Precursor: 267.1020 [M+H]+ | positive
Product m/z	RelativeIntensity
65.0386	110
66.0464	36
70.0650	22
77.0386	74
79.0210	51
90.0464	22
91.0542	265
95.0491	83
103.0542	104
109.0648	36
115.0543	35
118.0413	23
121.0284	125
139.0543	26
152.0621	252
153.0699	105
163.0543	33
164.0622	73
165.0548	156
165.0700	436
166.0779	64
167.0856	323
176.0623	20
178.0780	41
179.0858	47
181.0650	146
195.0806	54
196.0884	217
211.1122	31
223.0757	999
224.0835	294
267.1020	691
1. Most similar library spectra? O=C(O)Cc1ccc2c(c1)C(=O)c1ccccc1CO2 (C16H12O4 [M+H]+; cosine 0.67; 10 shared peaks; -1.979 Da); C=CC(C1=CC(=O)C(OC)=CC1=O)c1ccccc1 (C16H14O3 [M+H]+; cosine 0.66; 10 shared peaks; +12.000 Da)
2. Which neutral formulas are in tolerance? C10H20ClN2O2P (-1.4 ppm), C17H14O3 (+1.6 ppm), C9H18N2O5S (+4.1 ppm); 14 CHNOPSFCl formulas within 5 ppm
3. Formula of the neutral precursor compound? C17H14O3
4. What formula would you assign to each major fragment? 224.0835 C15H12O2+; 223.0757 C15H11O2+; 77.0386 C6H5+
5. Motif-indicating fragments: 77.0386 = phenyl
6. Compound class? Isoflavonoids / O-methylated isoflavonoids
7. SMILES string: COc1cc(C)c2c(=O)c(-c3ccccc3)coc2c1
8. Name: 5-Methyl-7-methoxyisoflavone
9. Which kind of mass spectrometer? Orbitrap ID-X, MSn scans merged into one pseudo-MS2
10. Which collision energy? merged NCE 20/40/60
